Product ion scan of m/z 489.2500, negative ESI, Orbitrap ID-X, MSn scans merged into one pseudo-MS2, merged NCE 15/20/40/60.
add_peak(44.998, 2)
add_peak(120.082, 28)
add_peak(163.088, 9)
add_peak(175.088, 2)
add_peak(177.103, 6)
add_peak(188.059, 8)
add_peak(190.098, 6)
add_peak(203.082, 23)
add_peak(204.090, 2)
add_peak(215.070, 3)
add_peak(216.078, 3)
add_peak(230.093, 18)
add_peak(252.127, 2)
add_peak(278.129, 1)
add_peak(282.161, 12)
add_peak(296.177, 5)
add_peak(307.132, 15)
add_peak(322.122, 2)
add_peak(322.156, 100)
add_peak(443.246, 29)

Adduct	[M+HCOO]-
Formula	C27H32N4O2
Neutral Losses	CH2O2 (formic acid from the adduct) to 443.246
Rdbe	14
Smiles	Cc1ccc(NC(=O)Cn2c(C(C)C)nc3c(c2=O)CN(Cc2ccccc2)CC3)cc1C
